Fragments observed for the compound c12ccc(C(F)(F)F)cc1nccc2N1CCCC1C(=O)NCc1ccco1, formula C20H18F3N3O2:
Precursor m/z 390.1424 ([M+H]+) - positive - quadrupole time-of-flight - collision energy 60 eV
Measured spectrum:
Tall at m/z 237.064	211.060.
Medium at m/z 197.045	169.076	265.095	224.065	225.064.
Short at m/z 213.064	81.034	310.117.
